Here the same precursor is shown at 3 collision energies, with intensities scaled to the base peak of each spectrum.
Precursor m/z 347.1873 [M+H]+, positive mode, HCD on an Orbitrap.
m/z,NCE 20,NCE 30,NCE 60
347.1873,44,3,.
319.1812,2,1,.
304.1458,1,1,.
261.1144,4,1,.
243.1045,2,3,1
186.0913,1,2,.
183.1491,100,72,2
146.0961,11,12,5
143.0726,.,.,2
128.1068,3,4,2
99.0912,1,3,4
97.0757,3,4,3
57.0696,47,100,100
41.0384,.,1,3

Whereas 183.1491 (C10H19N2O+) is the most intense fragment under gentle conditions, 57.0696 (C4H9+) prevails under harsh ones.
fragments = 183.1491 C10H19N2O+; 57.0696 C4H9+
formula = C18H23FN4O2
smiles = CC(C)(C)C(=O)N1CCN(Cc2noc(-c3ccc(F)cc3)n2)CC1
